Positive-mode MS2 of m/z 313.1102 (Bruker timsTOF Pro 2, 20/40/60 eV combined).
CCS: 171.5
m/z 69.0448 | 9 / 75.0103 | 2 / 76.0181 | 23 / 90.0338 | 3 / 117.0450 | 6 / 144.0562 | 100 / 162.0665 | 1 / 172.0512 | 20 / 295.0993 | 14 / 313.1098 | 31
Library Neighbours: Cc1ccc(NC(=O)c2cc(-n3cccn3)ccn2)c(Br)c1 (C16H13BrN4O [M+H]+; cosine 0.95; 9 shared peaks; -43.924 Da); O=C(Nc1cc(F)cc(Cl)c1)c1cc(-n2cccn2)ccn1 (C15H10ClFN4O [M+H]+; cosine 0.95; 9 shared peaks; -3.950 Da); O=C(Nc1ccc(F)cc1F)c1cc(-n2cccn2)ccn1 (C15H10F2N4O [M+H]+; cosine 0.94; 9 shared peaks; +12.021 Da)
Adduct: [M+H]+
Formula: C16H13FN4O2
Smiles: COc1ccc(F)c(NC(=O)c2cc(-n3cccn3)ccn2)c1
